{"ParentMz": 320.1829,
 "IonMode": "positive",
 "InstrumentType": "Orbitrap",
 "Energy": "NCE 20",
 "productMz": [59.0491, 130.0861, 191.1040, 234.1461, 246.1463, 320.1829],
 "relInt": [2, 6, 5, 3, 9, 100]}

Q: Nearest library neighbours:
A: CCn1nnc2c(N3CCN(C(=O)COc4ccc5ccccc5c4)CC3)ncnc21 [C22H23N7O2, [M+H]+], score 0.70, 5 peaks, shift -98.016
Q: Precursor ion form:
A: [M+H]+
Q: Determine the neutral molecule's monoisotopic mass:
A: 319.1757
Q: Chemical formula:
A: C14H21N7O2
Q: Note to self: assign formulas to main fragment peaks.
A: 246.1463 C11H16N7+, 191.1040 C8H11N6+, 130.0861 C6H12NO2+
Q: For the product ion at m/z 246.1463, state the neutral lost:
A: C3H6O2
Q: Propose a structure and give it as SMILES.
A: CCOCC(=O)N1CCN(c2ncnc3c2nnn3CC)CC1
